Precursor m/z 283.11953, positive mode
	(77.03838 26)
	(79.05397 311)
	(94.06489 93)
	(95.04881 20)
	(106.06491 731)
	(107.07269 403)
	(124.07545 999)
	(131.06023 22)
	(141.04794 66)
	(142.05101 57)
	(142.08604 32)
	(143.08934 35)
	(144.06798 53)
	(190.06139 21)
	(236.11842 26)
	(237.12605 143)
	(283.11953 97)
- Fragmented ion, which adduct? [M+H]+
- So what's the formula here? C15H14N4O2
- Assign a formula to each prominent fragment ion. 237.12605 C15H15N3+, 144.06798 C9H8N2+, 107.07269 C7H9N+, 106.06491 C7H8N+, 94.06489 C6H8N+
- Functional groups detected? nitro, benzene ring, pyridine, pyrazole
- Proposed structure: Cc1cccc(Cn2nc(C)c3c([N+](=O)[O-])cccc32)n1
- Title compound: 3-methyl-1-((6-methylpyridin-2-yl)methyl)-4-nitro-1H-indazole
- Instrument: Orbitrap ID-X
- Which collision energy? NCE 45%
